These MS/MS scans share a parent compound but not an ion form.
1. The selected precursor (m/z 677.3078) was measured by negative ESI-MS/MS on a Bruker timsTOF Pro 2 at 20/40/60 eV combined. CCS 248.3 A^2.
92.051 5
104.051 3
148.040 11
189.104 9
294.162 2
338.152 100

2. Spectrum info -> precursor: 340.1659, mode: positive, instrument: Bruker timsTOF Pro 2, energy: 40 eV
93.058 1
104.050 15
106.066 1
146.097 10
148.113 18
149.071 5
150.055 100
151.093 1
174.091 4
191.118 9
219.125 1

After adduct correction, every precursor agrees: 339.1575 from 677.3078 as [2M-H]-, 339.1586 from 340.1659 as [M+H]+.
Give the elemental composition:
C19H21N3O3
Can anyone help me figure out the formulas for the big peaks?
from the [M+H]+ precursor, 191.118 C11H15N2O+, 150.055 C8H8NO2+, 148.113 C10H14N+, 146.097 C10H12N+, 104.050 C7H6N+
Compound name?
3-(pyridin-4-yl)-2-{[3-(pyrrolidin-1-yl)phenyl]formamido}propanoic acid
Elucidated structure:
O=C(NC(Cc1ccncc1)C(=O)O)c1cccc(N2CCCC2)c1
